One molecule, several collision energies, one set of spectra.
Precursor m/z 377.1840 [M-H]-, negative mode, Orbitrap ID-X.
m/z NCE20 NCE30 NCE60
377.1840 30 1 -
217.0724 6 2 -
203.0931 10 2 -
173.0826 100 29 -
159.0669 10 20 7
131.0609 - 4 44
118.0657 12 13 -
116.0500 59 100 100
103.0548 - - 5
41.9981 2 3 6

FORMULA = C19H22N8O
SMILES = n1cccc(N2CCCC(NC(=O)Cn3nnc(-c4ccc(C)cc4)n3)C2)n1
